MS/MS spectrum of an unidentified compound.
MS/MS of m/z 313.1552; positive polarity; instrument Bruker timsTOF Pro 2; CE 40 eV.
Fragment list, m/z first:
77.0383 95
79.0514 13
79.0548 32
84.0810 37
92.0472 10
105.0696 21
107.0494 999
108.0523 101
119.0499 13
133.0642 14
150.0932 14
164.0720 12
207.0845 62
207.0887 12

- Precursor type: [M+H]+
- Determine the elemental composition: C18H20N2O3
- Compound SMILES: CN(Cc1cccc(O)c1)C(=O)NCC1Cc2ccccc2O1
